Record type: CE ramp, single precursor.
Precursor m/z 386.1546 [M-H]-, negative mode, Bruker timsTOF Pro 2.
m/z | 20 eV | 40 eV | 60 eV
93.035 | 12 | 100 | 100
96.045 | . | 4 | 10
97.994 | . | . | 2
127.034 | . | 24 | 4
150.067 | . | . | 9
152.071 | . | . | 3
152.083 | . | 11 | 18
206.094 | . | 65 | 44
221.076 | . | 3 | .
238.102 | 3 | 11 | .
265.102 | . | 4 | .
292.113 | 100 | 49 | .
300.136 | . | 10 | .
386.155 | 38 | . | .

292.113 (C14H18N3O2S-) is most intense at low collision energy but is overtaken by 93.035 (C6H5O-) at high collision energy.
Question: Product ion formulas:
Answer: 292.113 C14H18N3O2S-; 238.102 C11H16N3OS-; 127.034 C5H7N2S-; 93.035 C6H5O-
Question: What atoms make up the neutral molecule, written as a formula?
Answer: C20H25N3O3S
Question: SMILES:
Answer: CCc1cnc(NC(=O)C2CCCN(C(=O)CCOc3ccccc3)C2)s1
